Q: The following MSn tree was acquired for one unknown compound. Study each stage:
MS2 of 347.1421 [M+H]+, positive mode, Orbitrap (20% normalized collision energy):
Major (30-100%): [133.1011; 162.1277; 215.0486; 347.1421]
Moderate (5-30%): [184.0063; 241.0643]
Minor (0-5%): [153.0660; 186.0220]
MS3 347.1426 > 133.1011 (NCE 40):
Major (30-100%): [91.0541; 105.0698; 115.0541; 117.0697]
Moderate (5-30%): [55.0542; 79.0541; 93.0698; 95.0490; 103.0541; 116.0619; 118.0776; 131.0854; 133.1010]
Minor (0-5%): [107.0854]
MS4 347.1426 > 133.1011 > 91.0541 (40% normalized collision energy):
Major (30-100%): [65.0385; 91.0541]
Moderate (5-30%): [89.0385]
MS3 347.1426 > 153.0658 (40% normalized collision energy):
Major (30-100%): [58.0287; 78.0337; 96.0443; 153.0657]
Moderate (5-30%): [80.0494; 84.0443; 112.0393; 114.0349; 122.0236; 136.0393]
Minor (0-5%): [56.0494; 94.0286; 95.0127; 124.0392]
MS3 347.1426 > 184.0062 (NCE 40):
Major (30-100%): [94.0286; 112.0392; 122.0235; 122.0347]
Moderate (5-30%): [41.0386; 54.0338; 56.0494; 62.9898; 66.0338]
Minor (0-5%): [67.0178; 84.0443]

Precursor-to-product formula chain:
C18H23N2O3S+ -(C8H10N2O3S)-> C10H13+ -(C3H6)-> C7H7+
C18H23N2O3S+ -(C11H17N)-> C7H6NO3S+
Suggest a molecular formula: C18H22N2O3S. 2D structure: Cc1ccc(C)c(C(C)N(C)C(=O)c2ccc(S(C)(=O)=O)nc2)c1.
